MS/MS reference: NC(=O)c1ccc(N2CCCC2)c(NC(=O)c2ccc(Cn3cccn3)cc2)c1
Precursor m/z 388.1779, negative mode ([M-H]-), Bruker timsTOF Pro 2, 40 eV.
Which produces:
**large (> 30 %)** 388.180 [C22H22N5O2-]
**medium (5–30 %)** 230.094 [C12H12N3O2-],316.121 [C18H14N5O-],157.077 [C10H9N2-],342.138 [C20H16N5O-]
**small (≤ 5 %)** 202.062 [C10H8N3O2-],160.051 [C8H6N3O-],67.031 [C3H3N2-]
